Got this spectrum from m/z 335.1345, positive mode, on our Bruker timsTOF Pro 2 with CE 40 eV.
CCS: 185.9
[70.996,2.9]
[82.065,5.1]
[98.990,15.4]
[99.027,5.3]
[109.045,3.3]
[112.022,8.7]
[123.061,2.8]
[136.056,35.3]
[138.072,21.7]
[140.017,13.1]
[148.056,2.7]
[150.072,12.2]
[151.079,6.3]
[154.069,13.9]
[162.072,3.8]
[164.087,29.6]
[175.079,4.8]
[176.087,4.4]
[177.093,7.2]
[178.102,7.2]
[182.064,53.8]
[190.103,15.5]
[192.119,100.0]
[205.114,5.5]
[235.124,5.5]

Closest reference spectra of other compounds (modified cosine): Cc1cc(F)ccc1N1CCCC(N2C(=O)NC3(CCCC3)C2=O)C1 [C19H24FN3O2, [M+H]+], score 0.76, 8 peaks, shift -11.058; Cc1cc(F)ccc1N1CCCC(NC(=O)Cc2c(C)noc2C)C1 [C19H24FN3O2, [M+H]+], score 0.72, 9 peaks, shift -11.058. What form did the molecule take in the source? [M+H]+. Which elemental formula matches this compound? C16H19FN4OS. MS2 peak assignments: 192.119 C12H15FN+, 190.103 C12H13FN+, 164.087 C10H11FN+, 138.072 C8H9FN+, 136.056 C8H7FN+. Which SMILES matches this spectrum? Cc1ccc(F)c(N2CCCC(NC(=O)c3snnc3C)C2)c1. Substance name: N-[1-(2-fluoro-5-methylphenyl)piperidin-3-yl]-4-methyl-1,2,3-thiadiazole-5-carboxamide.
